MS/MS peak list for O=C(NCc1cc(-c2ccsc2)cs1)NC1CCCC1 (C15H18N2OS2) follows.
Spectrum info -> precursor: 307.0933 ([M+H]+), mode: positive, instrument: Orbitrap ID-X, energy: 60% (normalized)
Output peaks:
Dominant [over 30%]: 135.0260, 178.9983
Intermediate [5 to 30%]: 44.9791
Minor [up to 5%]: 91.0539, 92.0491, 134.0182, 147.0261
